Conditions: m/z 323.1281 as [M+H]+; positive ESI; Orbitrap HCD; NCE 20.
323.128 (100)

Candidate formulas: C13H18N6O2S (-1.2 ppm), C13H24ClN2O3P (-1.5 ppm), C13H15F5N4 (-2.7 ppm), C10H19FN6O3S (-4.7 ppm); 25 CHNOPSFCl formulas within 5 ppm. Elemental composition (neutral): C13H18N6O2S.
